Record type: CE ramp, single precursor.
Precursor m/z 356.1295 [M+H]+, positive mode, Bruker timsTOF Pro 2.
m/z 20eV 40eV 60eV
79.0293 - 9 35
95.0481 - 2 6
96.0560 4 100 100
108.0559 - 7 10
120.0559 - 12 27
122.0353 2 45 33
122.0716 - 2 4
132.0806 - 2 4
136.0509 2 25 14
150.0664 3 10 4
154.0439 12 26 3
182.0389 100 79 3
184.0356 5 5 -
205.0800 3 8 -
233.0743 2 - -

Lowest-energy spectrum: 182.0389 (C7H8N3OS+) on top. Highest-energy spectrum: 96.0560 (C4H6N3+) on top.
fragments	182.0389 C7H8N3OS+, 154.0439 C6H8N3S+, 136.0509 C6H6N3O+, 122.0353 C5H4N3O+, 120.0559 C6H6N3+, 96.0560 C4H6N3+, 79.0293 C4H3N2+
formula	C16H17N7OS
name	2-{[1-(2,4-dimethylphenyl)-1H-1,2,3,4-tetrazol-5-yl]sulfanyl}-N-(pyrimidin-2-yl)propanamide
smiles	O=C(Nc1ncccn1)C(C)Sc1nnnn1-c1ccc(C)cc1C
